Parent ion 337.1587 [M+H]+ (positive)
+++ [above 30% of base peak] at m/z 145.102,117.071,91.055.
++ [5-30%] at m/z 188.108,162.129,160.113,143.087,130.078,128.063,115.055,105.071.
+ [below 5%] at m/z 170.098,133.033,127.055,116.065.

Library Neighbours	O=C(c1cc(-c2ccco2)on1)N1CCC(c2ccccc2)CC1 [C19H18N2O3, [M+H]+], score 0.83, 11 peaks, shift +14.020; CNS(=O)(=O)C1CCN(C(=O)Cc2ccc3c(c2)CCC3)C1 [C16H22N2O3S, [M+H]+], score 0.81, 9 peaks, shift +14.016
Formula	C17H24N2O3S
Groups	sulfone, urea, benzene ring, pyrrolidine
Smiles	O=C(NCC1CCS(=O)(=O)C1)N1CCC(Cc2ccccc2)C1
Name	3-benzyl-N-[(1,1-dioxo-1lambda6-thiolan-3-yl)methyl]pyrrolidine-1-carboxamide
Instrument	Bruker timsTOF Pro 2
Collision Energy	40 eV
Ccs	182.0
